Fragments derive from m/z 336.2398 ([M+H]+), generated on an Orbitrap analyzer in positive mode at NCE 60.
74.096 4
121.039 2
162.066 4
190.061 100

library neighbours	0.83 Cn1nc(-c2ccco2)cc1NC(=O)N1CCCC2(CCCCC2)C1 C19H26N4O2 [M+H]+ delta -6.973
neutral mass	335.2321
formula	C17H29N5O2
groups	urea; pyridine
smiles	O=C(Nc1cc(NC(=O)N(CC)CC)c(C)nc1C)N(CC)CC
name	N'-(5-{[(diethylamino)carbonyl]amino}-2,6-dimethyl-3-pyridinyl)-N,N-diethylurea
